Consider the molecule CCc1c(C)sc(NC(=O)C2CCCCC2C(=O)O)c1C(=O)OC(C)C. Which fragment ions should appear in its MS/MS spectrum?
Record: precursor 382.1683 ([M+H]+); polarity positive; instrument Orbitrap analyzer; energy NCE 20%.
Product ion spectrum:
155.0701 | 11 C8H11O3+
168.0478 | 100 C8H10NOS+
186.0583 | 4 C8H12NO2S+
228.1053 | 19 C11H18NO2S+
304.1002 | 46 C16H18NO3S+
322.1106 | 25 C16H20NO4S+
